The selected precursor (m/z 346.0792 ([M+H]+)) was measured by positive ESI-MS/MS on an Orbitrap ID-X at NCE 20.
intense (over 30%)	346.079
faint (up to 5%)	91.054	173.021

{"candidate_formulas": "C11H12FN5O7 (-0.4 ppm), C15H7N9O2 (-1.0 ppm), C17H10F3N3O2 (-1.7 ppm), C12H16N3O7P (-1.9 ppm), C14H20ClN3OS2 (-5.0 ppm); 49 CHNOPSFCl formulas within 5 ppm", "formula": "C17H10F3N3O2", "smiles": "c1cc(-c2noc(-c3ccccc3C(F)(F)F)n2)cc2nc(C)oc12"}
